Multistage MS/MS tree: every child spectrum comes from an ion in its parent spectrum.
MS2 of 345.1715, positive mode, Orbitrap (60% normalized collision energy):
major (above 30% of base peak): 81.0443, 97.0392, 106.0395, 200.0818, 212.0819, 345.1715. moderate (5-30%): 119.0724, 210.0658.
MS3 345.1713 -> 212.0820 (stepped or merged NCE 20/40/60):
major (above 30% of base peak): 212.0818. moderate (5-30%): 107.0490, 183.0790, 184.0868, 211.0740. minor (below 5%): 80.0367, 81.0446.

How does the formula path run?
C21H21N4O+ -(C9H11N)-> C12H10N3O+
Question: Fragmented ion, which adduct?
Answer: [M+H]+
Question: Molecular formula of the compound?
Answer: C21H20N4O
Question: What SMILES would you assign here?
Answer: CCc1cccc(C)c1Nc1c(-c2ccccc2O)nc2cnccn12
